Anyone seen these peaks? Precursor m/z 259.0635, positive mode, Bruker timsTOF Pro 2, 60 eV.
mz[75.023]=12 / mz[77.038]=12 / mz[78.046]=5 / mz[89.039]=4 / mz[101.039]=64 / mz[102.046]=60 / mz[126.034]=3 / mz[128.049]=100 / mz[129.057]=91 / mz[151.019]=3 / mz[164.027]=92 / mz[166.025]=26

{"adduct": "[M+H-CH3OH]+", "candidate_formulas": "C15H15ClN2O2 (+0.8 ppm), C8H15ClN8S (-1.6 ppm), C8H20ClFN4S2 (+7.7 ppm), C9H20Cl2N2O4 (+8.4 ppm), C8H18O11 (-8.5 ppm); 50 CHNOPSFCl formulas within 10 ppm", "formula": "C15H15ClN2O2", "smiles": "C#CC(COC)NC(=O)Cc1c[nH]c2cccc(Cl)c12", "name": "2-(4-chloro-1H-indol-3-yl)-N-(1-methoxybut-3-yn-2-yl)acetamide"}
